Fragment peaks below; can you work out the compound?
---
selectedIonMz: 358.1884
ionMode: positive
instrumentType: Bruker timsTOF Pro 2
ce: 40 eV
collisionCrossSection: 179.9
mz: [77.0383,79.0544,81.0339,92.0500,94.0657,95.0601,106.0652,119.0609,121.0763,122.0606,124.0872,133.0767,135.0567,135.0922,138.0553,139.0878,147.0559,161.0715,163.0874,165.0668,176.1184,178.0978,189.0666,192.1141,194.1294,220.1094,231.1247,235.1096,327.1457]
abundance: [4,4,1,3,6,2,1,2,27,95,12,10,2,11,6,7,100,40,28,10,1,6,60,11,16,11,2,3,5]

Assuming [M+H]+, what neutral mass results? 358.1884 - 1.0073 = 357.1811 Da.
Mass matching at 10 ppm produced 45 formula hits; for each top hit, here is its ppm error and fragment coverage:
C18H23N5O3 +2.9 ppm, 100%
C13H24ClN9O +5.3 ppm, 100%
C12H24N9O2P +5.8 ppm, 100%
C13H21F2N9O -7.2 ppm, 99%
Rather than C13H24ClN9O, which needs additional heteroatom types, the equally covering C18H23N5O3 is selected (+2.9 ppm, RDBE 10).
Annotated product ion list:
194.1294 C10H16N3O+, loss of C8H8N2O2
192.1141 C10H14N3O+, loss of C8H10N2O2
189.0666 C10H9N2O2+, loss of C8H15N3O
163.0874 C9H11N2O+, loss of C9H13N3O2
161.0715 C9H9N2O+, loss of C9H15N3O2
147.0559 C8H7N2O+, loss of C10H17N3O2
124.0872 C6H10N3+, loss of C12H14N2O3
122.0606 C7H8NO+, loss of C11H16N4O2
121.0763 C7H9N2+, loss of C11H15N3O3
Match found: C18H23N5O3 / COc1cccc(CNC(=O)C2CCC(=O)N(C)C2c2ccnn2C)n1
